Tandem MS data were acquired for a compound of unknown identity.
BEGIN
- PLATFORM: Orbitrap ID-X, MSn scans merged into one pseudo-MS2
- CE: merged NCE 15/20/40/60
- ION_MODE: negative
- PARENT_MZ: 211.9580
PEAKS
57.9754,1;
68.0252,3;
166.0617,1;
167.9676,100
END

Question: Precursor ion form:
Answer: [M-H]-
Question: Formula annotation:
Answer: C8H4ClNO2S
Question: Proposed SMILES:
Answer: c12cccc(Cl)c1snc2C(=O)O
